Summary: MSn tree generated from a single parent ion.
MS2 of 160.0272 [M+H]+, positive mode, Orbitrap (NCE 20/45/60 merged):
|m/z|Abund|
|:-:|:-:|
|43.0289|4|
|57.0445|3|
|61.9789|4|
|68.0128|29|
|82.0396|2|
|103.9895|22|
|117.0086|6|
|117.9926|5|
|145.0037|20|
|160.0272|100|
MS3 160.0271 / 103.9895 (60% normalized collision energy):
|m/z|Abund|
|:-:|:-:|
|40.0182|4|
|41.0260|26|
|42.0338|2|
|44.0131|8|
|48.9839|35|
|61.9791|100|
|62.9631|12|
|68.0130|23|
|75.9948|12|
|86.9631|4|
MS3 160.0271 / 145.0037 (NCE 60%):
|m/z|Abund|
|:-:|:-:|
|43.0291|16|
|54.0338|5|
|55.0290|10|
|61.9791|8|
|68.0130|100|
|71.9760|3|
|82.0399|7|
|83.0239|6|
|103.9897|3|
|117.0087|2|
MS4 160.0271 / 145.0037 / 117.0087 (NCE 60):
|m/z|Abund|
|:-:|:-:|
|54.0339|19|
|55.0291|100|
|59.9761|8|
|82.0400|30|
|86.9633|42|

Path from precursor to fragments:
C5H7ClN3O+, minus C2H4N2 gives C3H3ClNO+
C5H7ClN3O+, minus CH3 gives C4H4ClN3O+, minus CO gives C3H4ClN3+
{"formula": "C5H6ClN3O", "smiles": "COc1cc(Cl)nnc1N"}
